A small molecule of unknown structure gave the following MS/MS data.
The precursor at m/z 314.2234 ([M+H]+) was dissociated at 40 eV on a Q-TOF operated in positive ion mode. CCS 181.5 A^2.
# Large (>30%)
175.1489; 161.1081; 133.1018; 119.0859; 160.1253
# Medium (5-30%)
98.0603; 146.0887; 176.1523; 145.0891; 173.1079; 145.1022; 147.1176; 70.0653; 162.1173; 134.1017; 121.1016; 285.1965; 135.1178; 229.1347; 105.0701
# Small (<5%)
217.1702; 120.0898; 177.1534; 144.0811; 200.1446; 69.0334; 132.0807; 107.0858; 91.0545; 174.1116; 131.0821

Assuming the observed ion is [M+H]+, M is 314.2234 - 1.0073 = 313.2161 Da.
Neutral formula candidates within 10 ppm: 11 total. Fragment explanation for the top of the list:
C16H28FN3O2 -1.4 ppm, 68%
C19H27N3O +2.3 ppm, 86%
C9H25F2N9O +3.5 ppm, 74%
C9H28FN9S -3.6 ppm, 66%
C12H24FN9 +7.2 ppm, 80%
Fragment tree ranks C19H27N3O first (+2.3 ppm, RDBE 8).
MS2 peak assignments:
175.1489 C13H19+, loss of C6H9N3O
173.1079 C11H13N2+, loss of C8H15NO
161.1081 C10H13N2+, loss of C9H15NO
160.1253 C12H16+, loss of C7H12N3O
147.1176 C11H15+, loss of C8H13N3O
145.1022 C11H13+, loss of C8H15N3O
119.0859 C9H11+, loss of C10H17N3O
These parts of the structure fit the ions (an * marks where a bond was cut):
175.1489 *Cc1c(C)cc(C(C)(C)C)cc1C
160.1253 *c1c(C)cc(C(C)(C)C)cc1C
119.0859 *Cc1c(C)cc(*)cc1C
Compound: Cc1cc(C(C)(C)C)cc(C)c1Cc1noc(C2CCNC2)n1; Formula: C19H27N3O
Without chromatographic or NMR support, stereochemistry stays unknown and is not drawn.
